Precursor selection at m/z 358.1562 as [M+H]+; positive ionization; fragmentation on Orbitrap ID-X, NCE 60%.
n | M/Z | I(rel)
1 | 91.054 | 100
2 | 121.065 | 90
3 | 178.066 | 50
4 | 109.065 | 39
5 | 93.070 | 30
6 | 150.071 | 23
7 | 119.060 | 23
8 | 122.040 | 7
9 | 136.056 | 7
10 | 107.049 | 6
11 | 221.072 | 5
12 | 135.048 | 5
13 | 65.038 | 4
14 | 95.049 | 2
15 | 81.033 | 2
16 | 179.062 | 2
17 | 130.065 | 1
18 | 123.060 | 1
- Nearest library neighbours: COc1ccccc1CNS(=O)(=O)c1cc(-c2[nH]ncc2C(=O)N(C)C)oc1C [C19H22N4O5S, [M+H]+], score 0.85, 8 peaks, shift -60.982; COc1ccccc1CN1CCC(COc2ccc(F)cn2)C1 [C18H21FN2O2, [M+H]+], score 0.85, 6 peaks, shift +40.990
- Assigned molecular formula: C19H20FN3O3
- Any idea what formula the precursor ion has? C19H21FN3O3+
- Fragment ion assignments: 178.066 C10H9FNO+; 121.065 C8H9O+; 109.065 C7H9O+; 93.070 C7H9+; 91.054 C7H7+
- Canonical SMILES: COc1ccccc1CNC(=O)NC1CC(=O)N(c2cccc(F)c2)C1
